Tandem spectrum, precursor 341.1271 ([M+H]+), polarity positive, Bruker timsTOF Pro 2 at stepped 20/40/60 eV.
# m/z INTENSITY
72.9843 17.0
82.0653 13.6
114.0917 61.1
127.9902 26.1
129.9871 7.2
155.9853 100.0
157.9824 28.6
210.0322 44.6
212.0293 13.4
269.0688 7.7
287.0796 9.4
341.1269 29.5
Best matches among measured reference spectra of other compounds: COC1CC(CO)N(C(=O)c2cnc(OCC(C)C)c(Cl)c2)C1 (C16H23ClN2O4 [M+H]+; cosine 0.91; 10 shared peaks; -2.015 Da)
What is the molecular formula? C16H21ClN2O4
Give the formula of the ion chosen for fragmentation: C16H22ClN2O4+
Unsaturation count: 7
Identify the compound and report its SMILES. COC1CC(CO)N(C(=O)c2cnc(OCC3CC3)c(Cl)c2)C1
Any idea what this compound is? [(2S,4S)-1-[5-chloro-6-(cyclopropylmethoxy)pyridine-3-carbonyl]-4-methoxypyrrolidin-2-yl]methanol
